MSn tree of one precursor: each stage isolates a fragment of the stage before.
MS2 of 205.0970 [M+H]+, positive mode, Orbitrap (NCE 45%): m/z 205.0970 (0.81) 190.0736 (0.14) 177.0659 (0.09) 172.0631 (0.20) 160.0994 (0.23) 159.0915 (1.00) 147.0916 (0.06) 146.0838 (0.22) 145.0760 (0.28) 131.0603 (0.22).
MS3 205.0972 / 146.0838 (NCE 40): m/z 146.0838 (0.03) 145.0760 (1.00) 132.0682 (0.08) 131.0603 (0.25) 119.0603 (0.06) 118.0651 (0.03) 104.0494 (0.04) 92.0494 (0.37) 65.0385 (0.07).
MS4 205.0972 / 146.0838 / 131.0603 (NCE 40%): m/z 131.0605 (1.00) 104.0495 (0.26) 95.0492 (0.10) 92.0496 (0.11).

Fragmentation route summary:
C11H13N2O2+, minus C2H3O2 gives C9H10N2+, minus CH3 gives C8H7N2+
{"formula": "C11H12N2O2", "smiles": "CCc1nc2ccccc2n1CC(=O)O"}
